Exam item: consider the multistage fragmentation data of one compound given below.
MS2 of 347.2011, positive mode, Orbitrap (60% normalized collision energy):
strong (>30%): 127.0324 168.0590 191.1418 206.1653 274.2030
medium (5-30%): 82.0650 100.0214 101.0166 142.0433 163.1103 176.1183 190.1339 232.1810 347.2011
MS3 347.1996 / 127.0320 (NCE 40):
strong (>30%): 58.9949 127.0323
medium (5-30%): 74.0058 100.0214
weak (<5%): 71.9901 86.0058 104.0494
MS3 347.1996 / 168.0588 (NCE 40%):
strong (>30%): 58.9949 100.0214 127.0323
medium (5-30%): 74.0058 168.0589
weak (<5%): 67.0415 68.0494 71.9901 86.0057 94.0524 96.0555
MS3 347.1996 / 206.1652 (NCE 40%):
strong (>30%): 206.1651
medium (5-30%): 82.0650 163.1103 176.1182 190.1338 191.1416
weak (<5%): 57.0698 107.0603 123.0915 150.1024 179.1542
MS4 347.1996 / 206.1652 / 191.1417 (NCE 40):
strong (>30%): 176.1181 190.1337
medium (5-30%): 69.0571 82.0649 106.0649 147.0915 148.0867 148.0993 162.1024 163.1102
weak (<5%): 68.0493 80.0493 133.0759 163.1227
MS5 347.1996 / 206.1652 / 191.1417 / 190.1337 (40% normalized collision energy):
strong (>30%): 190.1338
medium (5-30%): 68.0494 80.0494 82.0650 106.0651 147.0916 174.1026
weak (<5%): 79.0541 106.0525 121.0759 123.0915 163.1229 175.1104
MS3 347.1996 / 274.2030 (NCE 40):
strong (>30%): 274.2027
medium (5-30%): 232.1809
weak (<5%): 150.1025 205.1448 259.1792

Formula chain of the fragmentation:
C17H27N6S+, minus C12H20N4 gives C5H7N2S+
C17H27N6S+, minus C10H17N3 gives C7H10N3S+
C17H27N6S+, minus C5H7N3S gives C12H20N3+, minus CH3 gives C11H17N3+, minus H gives C11H16N3+
{"adduct": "[M+H]+", "formula": "C17H26N6S", "smiles": "Cc1nsc(N2CCN(c3nc(C(C)(C)C)nc(C)c3C)CC2)n1"}
